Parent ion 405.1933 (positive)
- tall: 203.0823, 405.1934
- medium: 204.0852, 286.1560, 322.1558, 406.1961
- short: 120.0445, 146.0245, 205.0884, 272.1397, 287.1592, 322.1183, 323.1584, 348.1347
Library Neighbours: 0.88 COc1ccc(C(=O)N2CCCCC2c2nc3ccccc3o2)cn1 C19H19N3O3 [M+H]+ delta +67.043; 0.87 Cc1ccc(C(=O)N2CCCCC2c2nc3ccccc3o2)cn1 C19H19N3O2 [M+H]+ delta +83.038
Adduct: [M+H]+
Formula: C23H24N4O3
Rdbe: 14
Smiles: O=C(Nc1cccc(C(=O)N2CCCCC2c2nc3ccccc3o2)c1)NC1CC1
Name: 1-{3-[2-(1,3-benzoxazol-2-yl)piperidine-1-carbonyl]phenyl}-3-cyclopropylurea
Instrument: Bruker timsTOF Pro 2
Collision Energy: 20 eV
Ccs: 198.2
